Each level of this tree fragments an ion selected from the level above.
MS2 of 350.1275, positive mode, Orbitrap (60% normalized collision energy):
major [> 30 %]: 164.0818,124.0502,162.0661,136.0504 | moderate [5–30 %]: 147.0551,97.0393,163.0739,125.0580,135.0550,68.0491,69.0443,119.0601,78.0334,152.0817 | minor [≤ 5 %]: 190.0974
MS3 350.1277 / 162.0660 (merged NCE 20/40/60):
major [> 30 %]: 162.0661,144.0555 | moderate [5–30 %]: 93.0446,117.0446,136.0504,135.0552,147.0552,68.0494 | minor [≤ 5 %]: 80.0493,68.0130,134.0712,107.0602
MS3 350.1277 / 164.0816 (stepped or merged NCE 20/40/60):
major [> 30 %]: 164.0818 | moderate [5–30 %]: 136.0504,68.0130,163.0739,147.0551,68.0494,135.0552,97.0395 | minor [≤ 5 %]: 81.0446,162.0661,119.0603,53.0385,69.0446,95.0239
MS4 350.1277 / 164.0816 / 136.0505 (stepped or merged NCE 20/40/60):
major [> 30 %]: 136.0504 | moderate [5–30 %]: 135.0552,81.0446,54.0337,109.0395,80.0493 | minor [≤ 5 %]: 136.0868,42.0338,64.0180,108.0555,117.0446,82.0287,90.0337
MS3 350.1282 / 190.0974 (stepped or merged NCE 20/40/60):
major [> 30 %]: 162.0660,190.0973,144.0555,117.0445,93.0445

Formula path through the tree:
C15H20N5O3S+, minus C7H12N2O2S gives C8H8N3O+
C15H20N5O3S+, minus C7H10N2O2S gives C8H10N3O+, minus C2H4 gives C6H6N3O+
C15H20N5O3S+, minus C5H8N2O2S gives C10H12N3O+
{"adduct": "[M+H]+", "formula": "C15H19N5O3S", "smiles": "CCOc1nccnc1N1CCC(NS(=O)(=O)c2cccnc2)C1", "name": "N-[1-(3-ETHOXYPYRAZIN-2-YL)PYRROLIDIN-3-YL]PYRIDINE-3-SULFONAMIDE"}
